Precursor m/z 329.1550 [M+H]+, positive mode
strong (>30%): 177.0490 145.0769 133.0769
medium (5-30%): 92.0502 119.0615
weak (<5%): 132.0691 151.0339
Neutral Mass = 328.1470
Candidate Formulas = C16H20N6S (+2.2 ppm), C14H22FN4O2P (+3.9 ppm), C12H28N2O4S2 (-4.0 ppm), C18H18F2N4 (-6.8 ppm); 49 CHNOPSFCl formulas within 10 ppm
Formula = C16H20N6S
Fragments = 177.0490 C9H9N2S+; 145.0769 C9H9N2+; 133.0769 C8H9N2+; 119.0615 C7H7N2+
Groups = thioether; pyridine; imidazole
Smiles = Cc1cccn2cc(CSc3nnnn3C3CCCCC3)nc12
Instrument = Bruker timsTOF Pro 2
Collision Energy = 40 eV
Ccs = 179.4
